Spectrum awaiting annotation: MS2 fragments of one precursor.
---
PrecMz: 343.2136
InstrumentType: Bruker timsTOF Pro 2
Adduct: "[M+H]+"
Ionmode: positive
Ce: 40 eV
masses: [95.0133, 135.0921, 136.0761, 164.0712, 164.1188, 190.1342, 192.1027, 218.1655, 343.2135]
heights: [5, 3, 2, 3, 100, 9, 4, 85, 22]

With [M+H]+ as the ion type, we get M = 343.2136 - 1.0073 = 342.2063.
Accurate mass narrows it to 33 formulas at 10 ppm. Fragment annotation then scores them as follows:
C16H27FN4O3 -1.2 ppm, 100%
C19H26N4O2 +2.2 ppm, 100%
C17H31N2O3P -2.6 ppm, 100%
C14H27ClN8 +4.7 ppm, 100%
C12H23FN10O +6.7 ppm, 100%
The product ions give C19H26N4O2 and C14H27ClN8 the same support; formula: C19H26N4O2 (+2.2 ppm, RDBE 9).
Assign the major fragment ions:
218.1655 C13H20N3+, loss of C6H7NO2
192.1027 C11H14NO2+, loss of C8H13N3
190.1342 C11H16N3+, loss of C8H11NO2
164.1188 C9H14N3+, loss of C10H13NO2
164.0712 C9H10NO2+, loss of C10H17N3
95.0133 C5H3O2+, loss of C14H24N4
What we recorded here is N-methyl-N-{1-[6-methyl-2-(propan-2-yl)pyrimidin-4-yl]piperidin-4-yl}furan-2-carboxamide, with formula C19H26N4O2 and SMILES Cc1cc(N2CCC(N(C)C(=O)c3ccco3)CC2)nc(C(C)C)n1.
